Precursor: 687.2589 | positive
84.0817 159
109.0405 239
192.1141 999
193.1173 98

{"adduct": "[2M+H]+", "neutral_mass": "343.1256", "formula": "C14H16F3N5O2", "fragments": "84.0817 C5H10N+", "smiles": "Cc1cc(C(=O)N2CCCCC2c2nnc(CC(F)(F)F)o2)[nH]n1", "instrument": "Bruker timsTOF Pro 2", "collision_energy": "60 eV", "ccs": "253.3"}
